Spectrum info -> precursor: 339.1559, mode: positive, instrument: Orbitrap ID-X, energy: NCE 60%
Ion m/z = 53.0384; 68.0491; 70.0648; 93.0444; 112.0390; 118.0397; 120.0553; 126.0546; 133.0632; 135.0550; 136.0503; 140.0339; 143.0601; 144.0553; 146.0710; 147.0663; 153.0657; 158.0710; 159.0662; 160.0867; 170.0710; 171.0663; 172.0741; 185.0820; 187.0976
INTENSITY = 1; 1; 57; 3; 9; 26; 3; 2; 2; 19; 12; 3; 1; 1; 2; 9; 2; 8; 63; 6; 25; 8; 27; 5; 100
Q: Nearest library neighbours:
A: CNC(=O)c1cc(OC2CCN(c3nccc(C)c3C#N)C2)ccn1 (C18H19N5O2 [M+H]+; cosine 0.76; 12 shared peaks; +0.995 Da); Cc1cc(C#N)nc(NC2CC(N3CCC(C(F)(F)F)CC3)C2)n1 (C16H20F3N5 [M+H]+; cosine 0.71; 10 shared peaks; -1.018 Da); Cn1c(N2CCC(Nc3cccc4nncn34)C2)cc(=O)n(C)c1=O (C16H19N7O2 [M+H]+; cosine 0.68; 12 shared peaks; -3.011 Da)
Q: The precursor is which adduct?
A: [M+H]+
Q: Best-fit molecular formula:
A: C17H18N6O2
Q: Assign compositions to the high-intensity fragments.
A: 187.0976 C10H11N4+; 172.0741 C9H8N4+; 159.0662 C8H7N4+; 118.0397 C6H4N3+; 70.0648 C4H8N+
Q: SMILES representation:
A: CNC(=O)c1cc(OC2CCN(c3ncnc4[nH]ccc34)C2)ccn1
